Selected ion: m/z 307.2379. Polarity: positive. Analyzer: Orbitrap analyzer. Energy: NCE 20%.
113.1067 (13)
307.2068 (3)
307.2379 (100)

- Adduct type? [M+H]+
- From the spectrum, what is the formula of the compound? C18H30N2O2
- What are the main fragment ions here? 113.1067 C6H13N2+
- SMILES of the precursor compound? Cc1ccc(C(C)C)c(OCCOCCN2CCNCC2)c1
